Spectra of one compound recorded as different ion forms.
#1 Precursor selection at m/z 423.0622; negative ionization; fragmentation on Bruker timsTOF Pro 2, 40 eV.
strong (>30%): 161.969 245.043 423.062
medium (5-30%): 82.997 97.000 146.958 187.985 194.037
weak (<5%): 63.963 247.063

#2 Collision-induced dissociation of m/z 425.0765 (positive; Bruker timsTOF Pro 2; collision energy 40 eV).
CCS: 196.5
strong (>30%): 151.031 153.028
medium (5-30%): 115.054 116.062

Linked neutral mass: 424.0695 from 423.0622 as [M-H]-, 424.0692 from 425.0765 as [M+H]+
Which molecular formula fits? C19H21ClN2O3S2. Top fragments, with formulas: from the [M+H]+ precursor, 151.031 C9H8Cl+, 116.062 C9H8+, 115.054 C9H7+. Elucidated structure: O=C(N1CCC(NS(=O)(=O)c2cccs2)CC1)C1(c2ccc(Cl)cc2)CC1. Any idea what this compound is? N-{1-[1-(4-chlorophenyl)cyclopropanecarbonyl]piperidin-4-yl}thiophene-2-sulfonamide.
